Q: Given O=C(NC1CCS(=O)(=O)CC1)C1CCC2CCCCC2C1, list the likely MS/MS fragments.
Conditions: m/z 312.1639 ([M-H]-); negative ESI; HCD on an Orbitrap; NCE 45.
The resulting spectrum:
<peaks>
63.962:1.000 O2S-
64.970:0.245 HO2S-
74.991:0.033 C2H3OS-
180.139:0.080 C11H18NO-
193.159:0.064 C13H21O-
248.201:0.250 C16H26NO-
312.164:0.301 C16H26NO3S-
</peaks>
